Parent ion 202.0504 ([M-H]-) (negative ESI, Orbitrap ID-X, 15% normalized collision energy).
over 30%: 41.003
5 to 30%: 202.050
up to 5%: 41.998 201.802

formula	C11H9NO3
groups	carboxylic acid; benzene ring
smiles	Cc1cccc(-c2cc(C(=O)O)on2)c1
name	3-(3-methylphenyl)-1,2-oxazole-5-carboxylic acid
